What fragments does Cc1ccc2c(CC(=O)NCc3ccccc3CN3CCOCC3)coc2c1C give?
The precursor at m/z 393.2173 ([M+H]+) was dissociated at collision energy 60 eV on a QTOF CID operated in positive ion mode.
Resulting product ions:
High [> 30 %]: 105.070; 120.081; 159.081; 232.089. Mid [5–30 %]: 91.054; 93.070; 130.066; 131.086; 156.081; 231.081; 246.104; 247.111.
